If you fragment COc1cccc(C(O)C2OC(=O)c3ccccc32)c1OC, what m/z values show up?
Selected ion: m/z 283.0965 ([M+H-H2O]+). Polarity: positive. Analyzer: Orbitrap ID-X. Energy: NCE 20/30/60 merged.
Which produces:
mz_array = { 152.0616,165.0696,180.0567,181.0646,194.0721,195.0801,197.0595,208.0520,223.0752,224.0832,225.0546,240.0782,251.0702,255.1014,265.0860,283.0968 };
intensity_array = { 126,182,188,138,75,102,88,76,142,162,68,122,1000,195,73,193 };
